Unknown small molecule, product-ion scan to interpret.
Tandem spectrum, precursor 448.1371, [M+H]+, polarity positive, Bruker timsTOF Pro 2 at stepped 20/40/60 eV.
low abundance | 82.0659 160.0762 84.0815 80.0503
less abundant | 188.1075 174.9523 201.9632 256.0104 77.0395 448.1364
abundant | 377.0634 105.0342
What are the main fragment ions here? 377.0634 C17H17N2O4S2+; 256.0104 C10H10NO3S2+; 201.9632 C6H4NO3S2+; 188.1075 C12H14NO+; 174.9523 C5H3O3S2+; 105.0342 C7H5O+; 82.0659 C5H8N+; 77.0395 C6H5+. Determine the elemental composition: C21H25N3O4S2. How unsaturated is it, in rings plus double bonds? 11. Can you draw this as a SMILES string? O=C(NC1CCN(C(=O)c2sccc2S(=O)(=O)N2CCCC2)CC1)c1ccccc1.
